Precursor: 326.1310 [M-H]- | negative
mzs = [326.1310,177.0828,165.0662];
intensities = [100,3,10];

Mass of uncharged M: 327.1383. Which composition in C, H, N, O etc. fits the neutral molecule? C18H18FN3O2. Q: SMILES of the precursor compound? Cc1cc(C)c(C(=O)NCCc2c[nH]c3ccc(F)cc23)c(=O)[nH]1. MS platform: Orbitrap ID-X. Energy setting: NCE 20%.
